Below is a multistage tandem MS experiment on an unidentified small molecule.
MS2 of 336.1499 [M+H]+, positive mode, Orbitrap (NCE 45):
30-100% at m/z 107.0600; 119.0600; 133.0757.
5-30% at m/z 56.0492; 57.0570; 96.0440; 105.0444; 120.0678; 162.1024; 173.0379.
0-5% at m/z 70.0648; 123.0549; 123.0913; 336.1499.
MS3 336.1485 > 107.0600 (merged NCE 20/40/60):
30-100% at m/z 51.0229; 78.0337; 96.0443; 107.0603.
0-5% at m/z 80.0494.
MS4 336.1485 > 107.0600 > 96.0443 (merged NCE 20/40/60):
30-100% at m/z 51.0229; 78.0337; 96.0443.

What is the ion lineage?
C15H22N5O2S+ -(C9H15N3O2S)-> C6H7N2+
Give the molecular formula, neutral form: C15H21N5O2S
Best-matching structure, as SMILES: Cc1nn(C)c(C)c1S(=O)(=O)N(C)C1CN(c2ccccn2)C1
